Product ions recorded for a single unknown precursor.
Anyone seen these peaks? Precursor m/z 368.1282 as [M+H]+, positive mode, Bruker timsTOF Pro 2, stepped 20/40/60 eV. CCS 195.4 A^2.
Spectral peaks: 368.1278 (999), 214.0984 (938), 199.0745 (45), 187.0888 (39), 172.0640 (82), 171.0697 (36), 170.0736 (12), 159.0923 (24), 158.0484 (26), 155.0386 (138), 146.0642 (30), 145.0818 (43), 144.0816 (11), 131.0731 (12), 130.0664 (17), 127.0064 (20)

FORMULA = C19H18ClN5O
SMILES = Cc1ccc(-c2ccnn2C)cc1NC(=O)c1nc(C2CC2)ncc1Cl
